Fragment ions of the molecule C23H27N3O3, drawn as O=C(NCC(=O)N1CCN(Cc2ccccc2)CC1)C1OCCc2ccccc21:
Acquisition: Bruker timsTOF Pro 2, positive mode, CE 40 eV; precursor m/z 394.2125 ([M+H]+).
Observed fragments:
intense (>30%):
133.0656 [C9H9O+]
moderate (5-30%):
91.0555 [C7H7+], 105.0709 [C8H9+], 177.1395 [C11H17N2+]
faint (<5%):
85.0773 [C4H9N2+], 115.0550 [C9H7+]
CCS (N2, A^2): 190.3
